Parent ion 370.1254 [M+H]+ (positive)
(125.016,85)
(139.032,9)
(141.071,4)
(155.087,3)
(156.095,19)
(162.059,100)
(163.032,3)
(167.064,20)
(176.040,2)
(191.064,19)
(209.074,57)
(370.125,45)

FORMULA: C18H24ClNO3S
FRAGMENTS: 209.074 C12H14ClO+, 162.059 C6H12NO2S+, 125.016 C7H6Cl+
SMILES: CC(C)(CC(=O)N1CC2CCS(=O)(=O)C2C1)Cc1ccc(Cl)cc1
NAME: (3aS,6aS)-5-[4-(4-chlorophenyl)-3,3-dimethylbutanoyl]-hexahydro-2H-1lambda6-thieno[2,3-c]pyrrole-1,1-dione
INSTRUMENT: Bruker timsTOF Pro 2
COLLISION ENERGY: stepped 20/40/60 eV
